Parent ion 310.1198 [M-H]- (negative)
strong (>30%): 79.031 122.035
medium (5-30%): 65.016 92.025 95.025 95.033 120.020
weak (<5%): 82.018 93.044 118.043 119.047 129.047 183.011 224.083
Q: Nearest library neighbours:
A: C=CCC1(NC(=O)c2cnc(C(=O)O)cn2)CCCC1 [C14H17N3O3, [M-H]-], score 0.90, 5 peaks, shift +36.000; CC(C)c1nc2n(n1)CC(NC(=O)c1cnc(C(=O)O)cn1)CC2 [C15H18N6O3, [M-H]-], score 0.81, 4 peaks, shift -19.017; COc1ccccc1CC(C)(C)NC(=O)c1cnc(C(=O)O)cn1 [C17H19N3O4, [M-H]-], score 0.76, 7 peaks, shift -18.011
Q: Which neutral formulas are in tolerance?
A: C8H19FN7O3P (-0.1 ppm), C17H17N3O3 (+0.3 ppm), C12H17F4N3O2 (+4.5 ppm); 38 CHNOPSFCl formulas within 10 ppm
Q: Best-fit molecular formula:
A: C17H17N3O3
Q: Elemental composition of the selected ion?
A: C17H16N3O3-
Q: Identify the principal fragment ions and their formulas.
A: 122.035 C5H4N3O-; 95.025 C4H3N2O-; 79.031 C4H3N2-
Q: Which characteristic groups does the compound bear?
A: carboxylic acid, amide, benzene ring
Q: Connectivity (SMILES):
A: CC1C(NC(=O)c2cnc(C(=O)O)cn2)CC1c1ccccc1
Q: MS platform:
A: Bruker timsTOF Pro 2
Q: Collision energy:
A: 60 eV
Q: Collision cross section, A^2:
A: 190.5
